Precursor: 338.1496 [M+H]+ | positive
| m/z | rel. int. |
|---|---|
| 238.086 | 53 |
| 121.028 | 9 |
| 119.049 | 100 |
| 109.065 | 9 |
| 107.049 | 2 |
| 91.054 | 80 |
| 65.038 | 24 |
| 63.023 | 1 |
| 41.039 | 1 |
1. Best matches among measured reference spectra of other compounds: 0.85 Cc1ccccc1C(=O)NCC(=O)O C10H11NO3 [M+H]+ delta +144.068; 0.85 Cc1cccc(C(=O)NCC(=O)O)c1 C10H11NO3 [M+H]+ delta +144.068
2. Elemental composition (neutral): C19H19N3O3
3. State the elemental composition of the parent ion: C19H20N3O3+
4. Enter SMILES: Cc1ccccc1C(=O)Nc1ccc(C(=O)NNC(=O)C2CC2)cc1
5. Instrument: Orbitrap ID-X, MSn scans merged into one pseudo-MS2
6. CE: merged NCE 15/20/40/60
